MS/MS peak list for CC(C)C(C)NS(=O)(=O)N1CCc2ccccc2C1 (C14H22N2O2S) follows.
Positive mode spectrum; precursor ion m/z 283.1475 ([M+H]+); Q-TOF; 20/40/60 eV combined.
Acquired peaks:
{"msms": [[105.0707, 29.2, "C8H9+"], [115.0550, 8.7, "C9H7+"], [117.0603, 32.5], [132.0817, 100.0, "C9H10N+"], [134.0972, 17.8, "C9H12N+"], [196.0433, 55.4, "C9H10NO2S+"], [213.0703, 87.7, "C9H13N2O2S+"], [283.1482, 9.3, "C14H23N2O2S+"]]}
